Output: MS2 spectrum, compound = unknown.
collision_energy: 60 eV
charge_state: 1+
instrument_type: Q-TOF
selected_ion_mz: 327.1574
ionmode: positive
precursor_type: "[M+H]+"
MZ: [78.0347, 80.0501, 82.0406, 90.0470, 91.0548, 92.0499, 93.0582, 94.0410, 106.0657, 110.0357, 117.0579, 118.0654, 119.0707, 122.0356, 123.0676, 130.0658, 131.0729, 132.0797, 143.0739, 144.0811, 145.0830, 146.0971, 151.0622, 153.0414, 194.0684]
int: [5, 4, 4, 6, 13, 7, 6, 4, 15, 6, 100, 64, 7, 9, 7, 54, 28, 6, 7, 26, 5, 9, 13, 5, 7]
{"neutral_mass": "326.1491", "fragments": "130.0658 C9H8N+; 118.0654 C8H8N+; 117.0579 C8H7N+", "formula": "C16H18N6O2", "groups": "aniline nitrogen; pyridine; imidazole; pyrimidine", "smiles": "C1(CNc2nc3c(=O)[nH]c(=O)n(C)c3[nH]2)(c2ccccn2)CCC1", "name": "3-methyl-8-({[1-(pyridin-2-yl)cyclobutyl]methyl}amino)-2,3,6,9-tetrahydro-1H-purine-2,6-dione"}
